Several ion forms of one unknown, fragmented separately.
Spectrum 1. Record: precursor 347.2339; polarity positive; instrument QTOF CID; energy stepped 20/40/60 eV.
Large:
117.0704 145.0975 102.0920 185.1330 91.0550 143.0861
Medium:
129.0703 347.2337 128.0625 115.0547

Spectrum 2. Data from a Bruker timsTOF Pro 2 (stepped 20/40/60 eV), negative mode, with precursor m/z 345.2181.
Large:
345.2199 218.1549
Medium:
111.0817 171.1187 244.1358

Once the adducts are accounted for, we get 346.2266 from 347.2339 as [M+H]+; 346.2254 from 345.2181 as [M-H]-.
What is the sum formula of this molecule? C20H30N2O3. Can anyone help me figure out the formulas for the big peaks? from the [M-H]- precursor, 244.1358 C15H18NO2-; 218.1549 C14H20NO-; 171.1187 C13H15-; 111.0817 C7H11O-. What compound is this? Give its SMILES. O=C(NC1CCOCC1)NC(c1ccccc1)C1(CO)CCCCC1.
